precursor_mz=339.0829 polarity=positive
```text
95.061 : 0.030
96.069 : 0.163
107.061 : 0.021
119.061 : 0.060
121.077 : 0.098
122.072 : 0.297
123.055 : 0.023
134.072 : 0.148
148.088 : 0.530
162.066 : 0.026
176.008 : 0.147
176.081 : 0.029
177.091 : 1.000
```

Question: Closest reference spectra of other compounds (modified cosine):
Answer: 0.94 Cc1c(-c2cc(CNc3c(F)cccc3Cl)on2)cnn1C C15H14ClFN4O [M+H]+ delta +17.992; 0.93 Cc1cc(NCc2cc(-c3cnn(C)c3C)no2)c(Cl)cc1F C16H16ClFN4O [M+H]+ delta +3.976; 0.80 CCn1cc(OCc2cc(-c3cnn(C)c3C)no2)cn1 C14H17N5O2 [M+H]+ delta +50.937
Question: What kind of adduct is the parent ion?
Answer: [M+H]+
Question: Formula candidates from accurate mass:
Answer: C11H21ClF2O5S (-3.0 ppm), C15H13ClF2N4O (+3.0 ppm), C10H13F3N6O2S (-4.9 ppm), C13H15N4O5P (-7.0 ppm); 110 CHNOPSFCl formulas within 10 ppm
Question: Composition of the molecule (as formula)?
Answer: C15H13ClF2N4O
Question: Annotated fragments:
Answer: 176.008 C7H5ClF2N+; 96.069 C5H8N2+
Question: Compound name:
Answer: 4-chloro-N-{[3-(1,5-dimethyl-1H-pyrazol-4-yl)-1,2-oxazol-5-yl]methyl}-2,6-difluoroaniline
Question: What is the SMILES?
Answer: Cc1c(-c2cc(CNc3c(F)cc(Cl)cc3F)on2)cnn1C
Question: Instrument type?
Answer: Bruker timsTOF Pro 2
Question: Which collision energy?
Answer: 40 eV
Question: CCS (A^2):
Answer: 182.7
